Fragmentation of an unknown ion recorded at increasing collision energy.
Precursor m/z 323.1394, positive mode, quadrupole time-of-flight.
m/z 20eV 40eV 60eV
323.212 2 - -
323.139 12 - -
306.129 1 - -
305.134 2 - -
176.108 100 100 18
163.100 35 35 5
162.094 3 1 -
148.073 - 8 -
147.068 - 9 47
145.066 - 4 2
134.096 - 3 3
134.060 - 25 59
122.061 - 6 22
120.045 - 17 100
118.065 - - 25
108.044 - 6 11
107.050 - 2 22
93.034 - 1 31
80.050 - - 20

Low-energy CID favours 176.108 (C11H14NO+), whereas high-energy CID favours 120.045 (C7H6NO+).
adduct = [M+H-NH3]+
fragments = 176.108 C11H14NO+, 163.100 C10H13NO+, 147.068 C9H9NO+, 134.060 C8H8NO+, 122.061 C7H8NO+, 120.045 C7H6NO+, 118.065 C8H8N+, 108.044 C6H6NO+
formula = C19H21N3O3
smiles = CCC1CN(CC(=O)Nc2ccccc2C(N)=O)c2ccccc2O1
